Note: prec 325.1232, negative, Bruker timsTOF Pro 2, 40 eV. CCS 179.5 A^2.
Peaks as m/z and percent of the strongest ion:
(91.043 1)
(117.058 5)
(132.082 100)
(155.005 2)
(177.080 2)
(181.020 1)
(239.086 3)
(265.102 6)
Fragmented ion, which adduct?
[M-H]-
Suggest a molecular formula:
C15H22N2O4S
Which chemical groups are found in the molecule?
carboxylic acid, aniline nitrogen, sulfonamide, benzene ring, pyrrolidine
Proposed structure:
c1(C(C)CC(=O)O)ccc(NS(=O)(=O)N2CCCC2C)cc1
